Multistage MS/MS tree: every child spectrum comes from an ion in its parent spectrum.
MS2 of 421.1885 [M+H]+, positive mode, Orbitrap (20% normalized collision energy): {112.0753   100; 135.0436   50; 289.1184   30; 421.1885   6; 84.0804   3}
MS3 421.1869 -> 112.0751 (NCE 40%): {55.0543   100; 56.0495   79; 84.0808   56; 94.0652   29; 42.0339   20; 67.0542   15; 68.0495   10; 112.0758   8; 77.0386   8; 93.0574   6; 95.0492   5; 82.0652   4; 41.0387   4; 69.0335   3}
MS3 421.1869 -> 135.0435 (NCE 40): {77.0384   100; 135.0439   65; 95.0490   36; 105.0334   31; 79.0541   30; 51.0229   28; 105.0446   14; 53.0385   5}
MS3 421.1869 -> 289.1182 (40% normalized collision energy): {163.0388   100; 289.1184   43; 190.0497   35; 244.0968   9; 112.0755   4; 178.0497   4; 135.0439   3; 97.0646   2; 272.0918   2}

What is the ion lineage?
C23H25N4O4+ -(C17H15N3O3)-> C6H10NO+
C23H25N4O4+ -(C15H18N4O2)-> C8H7O2+
formula	C23H24N4O4
name	N-[(2H-1,3-BENZODIOXOL-5-YL)METHYL]-1-[3-(2-METHYLPHENYL)-1,2,4-OXADIAZOL-5-YL]PIPERIDINE-4-CARBOXAMIDE
smiles	Cc1ccccc1-c1noc(N2CCC(C(=O)NCc3ccc4c(c3)OCO4)CC2)n1
